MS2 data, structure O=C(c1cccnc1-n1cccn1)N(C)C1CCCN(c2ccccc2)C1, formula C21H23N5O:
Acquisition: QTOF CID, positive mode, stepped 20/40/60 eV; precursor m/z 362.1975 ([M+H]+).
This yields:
strong (>30%): 160.113 172.052 362.198
medium (5-30%): 117.047 132.082 158.097
weak (<5%): 104.051 118.066 130.066 144.057 145.042
Collision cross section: 182.4
